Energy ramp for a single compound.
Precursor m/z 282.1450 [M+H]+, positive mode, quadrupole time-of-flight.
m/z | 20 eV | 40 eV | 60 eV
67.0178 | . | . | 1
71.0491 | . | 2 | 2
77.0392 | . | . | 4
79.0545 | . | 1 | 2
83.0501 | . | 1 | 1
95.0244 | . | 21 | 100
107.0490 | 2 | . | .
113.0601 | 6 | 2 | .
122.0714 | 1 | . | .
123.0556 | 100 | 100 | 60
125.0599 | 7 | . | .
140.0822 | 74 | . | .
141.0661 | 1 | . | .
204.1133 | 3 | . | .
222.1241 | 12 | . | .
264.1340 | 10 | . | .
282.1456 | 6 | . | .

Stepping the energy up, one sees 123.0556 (C6H7N2O+) lose its lead to 95.0244 (C4H3N2O+).
Fragments: 264.1340 C13H18N3O3+, 222.1241 C11H16N3O2+, 140.0822 C6H10N3O+, 123.0556 C6H7N2O+, 95.0244 C4H3N2O+
Formula: C13H19N3O4
Smiles: CCn1ccc(C(=O)NC2(CC(=O)O)CCOCC2)n1
